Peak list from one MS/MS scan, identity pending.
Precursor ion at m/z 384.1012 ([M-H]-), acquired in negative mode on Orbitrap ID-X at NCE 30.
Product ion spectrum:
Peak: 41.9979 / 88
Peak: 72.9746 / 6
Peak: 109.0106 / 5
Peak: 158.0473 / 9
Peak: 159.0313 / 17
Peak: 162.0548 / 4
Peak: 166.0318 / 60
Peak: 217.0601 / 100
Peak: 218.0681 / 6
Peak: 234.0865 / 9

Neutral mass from [M-H]-: 384.1012 + 1.0073 = 385.1085 Da.
Exam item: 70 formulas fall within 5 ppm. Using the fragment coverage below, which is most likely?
C13H20N7O3PS -0.3 ppm, 100%
C14H20ClN7O2S -0.8 ppm, 100%
C12H16FN9O3S +1.0 ppm, 100%
C19H19N3O4S -3.0 ppm, 100%
Equal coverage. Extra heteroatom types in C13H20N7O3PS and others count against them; C19H19N3O4S stands (-3.0 ppm, RDBE 12).
Proposed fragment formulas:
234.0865 C11H12N3O3-, loss of C8H6OS
218.0681 C11H10N2O3-, loss of C8H8NOS
217.0601 C11H9N2O3-, loss of C8H9NOS
166.0318 C8H8NOS-, loss of C11H10N2O3
41.9979 CNO-, loss of C18H18N2O3S; cyanate
Confirmed: c1cc(OC)cc(N2CC(=O)N(NC(=O)CSc3ccccc3)CC2=O)c1 (C19H19N3O4S).
Similar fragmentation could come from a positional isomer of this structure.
